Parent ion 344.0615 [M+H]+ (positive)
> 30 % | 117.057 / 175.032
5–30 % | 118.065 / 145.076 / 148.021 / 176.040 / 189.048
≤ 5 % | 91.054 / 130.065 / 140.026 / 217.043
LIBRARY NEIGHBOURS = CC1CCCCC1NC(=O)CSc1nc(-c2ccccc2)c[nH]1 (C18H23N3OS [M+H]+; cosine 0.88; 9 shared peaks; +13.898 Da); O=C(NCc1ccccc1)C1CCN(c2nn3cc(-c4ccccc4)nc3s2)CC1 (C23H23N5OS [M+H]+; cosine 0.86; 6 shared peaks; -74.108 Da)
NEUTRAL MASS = 343.0546
FORMULA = C17H14ClN3OS
FRAGMENTS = 189.048 C10H9N2S+, 175.032 C9H7N2S+, 148.021 C8H6NS+, 145.076 C9H9N2+, 117.057 C8H7N+
SMILES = O=C(CSc1ncc(-c2ccccc2)[nH]1)Nc1cccc(Cl)c1
INSTRUMENT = Orbitrap ID-X
COLLISION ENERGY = NCE 60%
